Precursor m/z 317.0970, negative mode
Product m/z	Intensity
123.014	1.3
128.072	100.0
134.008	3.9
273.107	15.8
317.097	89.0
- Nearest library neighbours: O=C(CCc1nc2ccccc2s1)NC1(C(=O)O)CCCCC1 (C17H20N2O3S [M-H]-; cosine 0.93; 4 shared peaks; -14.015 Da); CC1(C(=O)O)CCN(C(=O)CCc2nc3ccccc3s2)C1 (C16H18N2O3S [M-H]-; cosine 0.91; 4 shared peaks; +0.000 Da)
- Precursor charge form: [M-H]-
- What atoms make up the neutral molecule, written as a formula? C16H18N2O3S
- Assign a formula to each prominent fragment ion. 273.107 C15H17N2OS-, 134.008 C7H4NS-, 128.072 C6H10NO2-
- Neutral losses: CO2 (carbon dioxide) to 273.107
- Elucidated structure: C1CCCC1(NC(=O)CCc1nc2ccccc2s1)C(=O)O
- MS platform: Bruker timsTOF Pro 2
- CE: 20 eV
- Collision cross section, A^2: 184.8
